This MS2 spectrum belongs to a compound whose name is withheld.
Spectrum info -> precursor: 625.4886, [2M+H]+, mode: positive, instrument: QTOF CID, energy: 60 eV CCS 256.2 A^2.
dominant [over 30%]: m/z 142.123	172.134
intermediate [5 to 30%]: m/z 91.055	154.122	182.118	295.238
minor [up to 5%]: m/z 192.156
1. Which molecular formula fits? C17H32N2O3
2. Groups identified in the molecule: ester; amide; primary amine; piperidine
3. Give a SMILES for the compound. CC(C)CC(CN)CC(=O)OCC(=O)N1C(C)CCCC1C
